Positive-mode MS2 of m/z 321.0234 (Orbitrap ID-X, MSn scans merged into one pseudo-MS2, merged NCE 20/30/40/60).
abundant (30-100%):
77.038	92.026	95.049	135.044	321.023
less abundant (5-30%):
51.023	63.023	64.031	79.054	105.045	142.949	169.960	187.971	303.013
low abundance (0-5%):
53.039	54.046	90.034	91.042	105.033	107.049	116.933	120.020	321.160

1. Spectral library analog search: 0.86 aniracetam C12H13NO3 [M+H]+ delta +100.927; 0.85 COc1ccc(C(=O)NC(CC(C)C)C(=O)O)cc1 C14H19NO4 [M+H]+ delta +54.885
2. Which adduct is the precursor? [M+H]+
3. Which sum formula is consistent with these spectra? C14H13BrN2O2
4. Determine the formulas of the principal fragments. 135.044 C8H7O2+, 92.026 C6H4O+, 77.038 C6H5+
5. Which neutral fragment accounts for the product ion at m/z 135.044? C6H7BrN2
6. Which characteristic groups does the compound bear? amide; methoxy; benzene ring; pyridine; aryl bromide
7. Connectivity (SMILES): COc1ccccc1C(=O)Nc1ccc(Br)c(C)n1
